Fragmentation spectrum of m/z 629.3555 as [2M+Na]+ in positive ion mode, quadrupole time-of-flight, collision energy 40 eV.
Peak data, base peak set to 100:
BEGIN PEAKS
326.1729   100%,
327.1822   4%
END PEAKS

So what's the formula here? C18H25NO3
Sum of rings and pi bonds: 7
